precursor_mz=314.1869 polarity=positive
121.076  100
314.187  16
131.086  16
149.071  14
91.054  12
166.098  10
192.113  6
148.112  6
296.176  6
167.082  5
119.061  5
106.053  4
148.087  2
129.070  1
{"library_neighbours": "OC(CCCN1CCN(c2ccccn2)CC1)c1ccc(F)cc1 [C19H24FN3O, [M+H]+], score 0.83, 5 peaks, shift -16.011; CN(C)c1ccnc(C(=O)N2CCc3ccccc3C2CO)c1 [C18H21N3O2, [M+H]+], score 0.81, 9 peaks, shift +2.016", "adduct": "[M+H]+", "neutral_mass": "313.1790", "candidate_formulas": "C10H25ClFN7O (+1.0 ppm), C18H23N3O2 (+1.9 ppm), C11H20FN9O (+6.8 ppm); 26 CHNOPSFCl formulas within 10 ppm", "formula": "C18H23N3O2", "precursor_ion": "C18H24N3O2+", "fragments": "149.071 C8H9N2O+, 131.086 C10H11+, 121.076 C7H9N2+", "groups": "amide; alcohol; benzene ring; imidazole", "smiles": "CC(NC(=O)C1CCn2ccnc2C1)C(O)Cc1ccccc1", "instrument": "Bruker timsTOF Pro 2", "collision_energy": "40 eV", "ccs": "177.3"}
